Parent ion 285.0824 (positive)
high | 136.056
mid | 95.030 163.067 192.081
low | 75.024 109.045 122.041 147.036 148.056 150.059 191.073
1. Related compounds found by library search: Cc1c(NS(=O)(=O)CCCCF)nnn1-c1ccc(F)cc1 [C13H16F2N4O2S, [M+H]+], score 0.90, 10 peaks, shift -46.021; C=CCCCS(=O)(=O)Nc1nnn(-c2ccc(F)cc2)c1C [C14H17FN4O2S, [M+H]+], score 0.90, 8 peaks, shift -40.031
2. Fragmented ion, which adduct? [M+H]+
3. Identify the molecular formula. C11H13FN4O2S
4. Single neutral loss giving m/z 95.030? C5H10N4O2S
5. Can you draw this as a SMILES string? CCS(=O)(=O)Nc1nnn(-c2ccc(F)cc2)c1C
6. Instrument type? Bruker timsTOF Pro 2
7. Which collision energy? 40 eV
8. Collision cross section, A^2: 161.7
